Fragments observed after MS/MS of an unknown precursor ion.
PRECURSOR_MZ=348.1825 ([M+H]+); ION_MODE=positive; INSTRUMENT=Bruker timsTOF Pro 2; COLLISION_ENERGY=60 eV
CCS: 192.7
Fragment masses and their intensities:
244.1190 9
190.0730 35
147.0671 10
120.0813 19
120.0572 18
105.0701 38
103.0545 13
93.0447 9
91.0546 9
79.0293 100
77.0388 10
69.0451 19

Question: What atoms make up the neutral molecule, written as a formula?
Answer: C20H21N5O
Question: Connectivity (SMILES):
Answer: n1ccn(-c2ccc(C(=O)N(CC3CC3)C(C)c3ccccc3)nn2)c1
